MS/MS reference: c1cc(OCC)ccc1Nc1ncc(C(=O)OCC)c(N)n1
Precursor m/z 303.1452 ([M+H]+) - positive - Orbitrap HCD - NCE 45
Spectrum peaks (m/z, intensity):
STRONG, over 30%: 95.0239, 257.1035 [C13H13N4O2+], 275.1143 [C13H15N4O3+] | MEDIUM, 5 to 30%: 163.0866, 229.1087 [C12H13N4O+], 303.1457 [C15H19N4O3+] | WEAK, up to 5%: 68.0129, 212.0458 [C11H6N3O2+], 229.0723 [C11H9N4O2+], 240.0770 [C13H10N3O2+]
